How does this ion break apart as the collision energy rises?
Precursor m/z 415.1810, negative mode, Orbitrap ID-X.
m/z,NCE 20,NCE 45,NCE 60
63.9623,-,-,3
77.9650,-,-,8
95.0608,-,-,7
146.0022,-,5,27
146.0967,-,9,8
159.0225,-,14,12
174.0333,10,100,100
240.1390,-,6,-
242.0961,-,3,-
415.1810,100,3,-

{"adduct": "[M-H]-", "fragments": "146.0022 C3H4N3O2S-", "formula": "C21H28N4O3S", "smiles": "N1(S(=O)(=O)c2cn(CC)cn2)CCC(C(=O)Nc2cccc3c2CCCC3)CC1"}
